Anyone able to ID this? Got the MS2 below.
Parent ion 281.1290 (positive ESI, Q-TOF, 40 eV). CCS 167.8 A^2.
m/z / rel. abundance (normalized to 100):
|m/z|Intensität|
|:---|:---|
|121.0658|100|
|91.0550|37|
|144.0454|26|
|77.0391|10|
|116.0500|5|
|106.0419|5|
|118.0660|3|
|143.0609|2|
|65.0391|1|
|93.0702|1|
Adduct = [M+H]+
Neutral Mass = 280.1212
Precursor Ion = C17H17N2O2+
Diagnostic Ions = 91.0550 = benzyl/tropylium; 77.0391 = phenyl
Formula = C17H16N2O2
Smiles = COc1cccc(CNC(=O)c2c[nH]c3ccccc23)c1
Name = N-[(3-methoxyphenyl)methyl]-1H-indole-3-carboxamide
